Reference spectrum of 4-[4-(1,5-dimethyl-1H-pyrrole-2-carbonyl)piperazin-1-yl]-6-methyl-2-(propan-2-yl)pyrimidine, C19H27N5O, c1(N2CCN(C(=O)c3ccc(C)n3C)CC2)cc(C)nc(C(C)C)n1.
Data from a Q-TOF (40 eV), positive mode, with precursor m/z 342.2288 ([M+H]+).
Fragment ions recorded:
low, below 5%	94.066
mid, 5-30%	178.135 191.119 221.177 247.156 342.230
high, above 30% of base peak	122.061
CCS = 193.8
